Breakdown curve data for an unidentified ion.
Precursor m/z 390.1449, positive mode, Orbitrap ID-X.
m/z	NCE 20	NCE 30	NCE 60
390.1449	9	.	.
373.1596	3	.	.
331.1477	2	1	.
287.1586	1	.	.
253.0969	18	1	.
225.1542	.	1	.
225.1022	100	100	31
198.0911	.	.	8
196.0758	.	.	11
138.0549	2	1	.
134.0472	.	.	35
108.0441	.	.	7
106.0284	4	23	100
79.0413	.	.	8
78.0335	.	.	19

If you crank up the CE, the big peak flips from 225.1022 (C14H13N2O+) to 106.0284 (C6H4NO+).
What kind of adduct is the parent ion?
[M+H]+
MS2 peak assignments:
253.0969 C15H13N2O2+; 225.1022 C14H13N2O+; 134.0472 C7H6N2O+; 106.0284 C6H4NO+; 78.0335 C5H4N+
MolecularFormula:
C22H19N3O4
Structure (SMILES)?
n1cccc(C(=O)NC(Cc2ccccc2)C(=O)Nc2ccc3c(c2)OCO3)c1
